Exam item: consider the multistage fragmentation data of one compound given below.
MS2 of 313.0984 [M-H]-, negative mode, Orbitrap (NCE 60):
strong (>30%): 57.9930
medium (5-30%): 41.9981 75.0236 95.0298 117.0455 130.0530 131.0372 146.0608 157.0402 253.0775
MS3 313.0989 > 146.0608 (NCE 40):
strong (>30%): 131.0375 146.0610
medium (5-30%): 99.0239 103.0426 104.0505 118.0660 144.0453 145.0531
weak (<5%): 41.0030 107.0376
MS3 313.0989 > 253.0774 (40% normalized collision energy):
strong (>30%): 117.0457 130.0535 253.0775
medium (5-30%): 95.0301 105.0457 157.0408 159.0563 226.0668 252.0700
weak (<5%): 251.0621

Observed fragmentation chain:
C17H14FN2O3- -(C2H4O2)-> C15H10FN2O-
Formula: C17H15FN2O3
Smiles: Cn1cc(C=CC(=O)c2cccc(F)c2)cc1C=CC(=O)NO
